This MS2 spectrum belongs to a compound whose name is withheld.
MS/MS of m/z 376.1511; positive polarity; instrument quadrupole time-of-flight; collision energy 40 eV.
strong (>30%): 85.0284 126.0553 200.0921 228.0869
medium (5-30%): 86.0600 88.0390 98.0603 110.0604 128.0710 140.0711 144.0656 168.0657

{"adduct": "[M+H]+", "neutral_mass": "375.1430", "precursor_ion": "C18H22N3O6+", "formula": "C18H21N3O6", "rdbe": "10", "groups": "carboxylic acid, amide, methoxy, benzene ring, morpholine", "smiles": "COc1ccc(-c2noc(CCC(=O)N3CCOC(CC(=O)O)C3)n2)cc1", "name": "2-(4-{3-[3-(4-methoxyphenyl)-1,2,4-oxadiazol-5-yl]propanoyl}morpholin-2-yl)acetic acid"}
